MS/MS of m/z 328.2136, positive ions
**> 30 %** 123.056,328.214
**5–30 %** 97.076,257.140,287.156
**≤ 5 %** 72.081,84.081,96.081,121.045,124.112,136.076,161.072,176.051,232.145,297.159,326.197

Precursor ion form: [M+H]+
Neutral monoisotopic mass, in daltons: 327.2059
Neutral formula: C18H25N5O
Major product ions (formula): 297.159 C16H19N5O+; 257.140 C14H17N4O+; 123.056 C6H7N2O+; 97.076 C5H9N2+; 72.081 C4H10N+
SMILES: CCN1CCN(c2cccc(NC(=O)c3cnn(C)c3C)c2)CC1
MS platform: Bruker timsTOF Pro 2
Energy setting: stepped 20/40/60 eV
CCS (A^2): 181.6
